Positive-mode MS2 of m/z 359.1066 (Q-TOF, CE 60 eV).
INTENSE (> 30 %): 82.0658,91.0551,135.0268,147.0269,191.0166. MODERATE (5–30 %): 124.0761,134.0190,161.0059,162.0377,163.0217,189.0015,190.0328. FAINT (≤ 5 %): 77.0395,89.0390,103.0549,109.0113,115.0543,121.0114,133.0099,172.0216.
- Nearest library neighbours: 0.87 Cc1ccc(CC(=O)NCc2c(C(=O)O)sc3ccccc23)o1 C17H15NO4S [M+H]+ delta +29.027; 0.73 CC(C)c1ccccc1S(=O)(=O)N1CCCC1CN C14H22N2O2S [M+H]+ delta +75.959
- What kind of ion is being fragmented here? [M+H]+
- Formula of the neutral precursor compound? C18H18N2O4S
- Which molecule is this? 3-{[2-(3,5-dimethyl-1,2-oxazol-4-yl)propanamido]methyl}-1-benzothiophene-2-carboxylic acid
- Proposed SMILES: c1cccc2sc(C(=O)O)c(CNC(=O)C(C)c3c(C)noc3C)c12
